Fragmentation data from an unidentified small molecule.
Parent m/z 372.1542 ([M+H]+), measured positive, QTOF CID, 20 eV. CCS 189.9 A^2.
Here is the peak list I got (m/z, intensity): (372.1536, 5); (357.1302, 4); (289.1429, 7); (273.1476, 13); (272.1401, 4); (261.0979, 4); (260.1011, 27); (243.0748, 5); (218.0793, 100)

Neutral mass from [M+H]+: 372.1542 - 1.0073 = 371.1469 Da.
Elemental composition C17H20F3N3O3 (+3.4 ppm, RDBE 8), picked from 81 formulas within 10 ppm.
Peak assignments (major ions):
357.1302 C16H18F3N3O3+, loss of a methyl radical (CH3)
260.1011 C11H13F3N3O+, loss of C6H8O2
218.0793 C10H11F3NO+, loss of C7H10N2O2
Fragment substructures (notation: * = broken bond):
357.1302 *c1ccc(NCc2noc(C3CCOCC3)n2)c(OCC(F)(F)F)c1
218.0793 *CNc1ccc(C)cc1OCC(F)(F)F
The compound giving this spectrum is 4-methyl-N-{[5-(oxan-4-yl)-1,2,4-oxadiazol-3-yl]methyl}-2-(2,2,2-trifluoroethoxy)aniline, C17H20F3N3O3, SMILES Cc1ccc(NCc2noc(C3CCOCC3)n2)c(OCC(F)(F)F)c1.
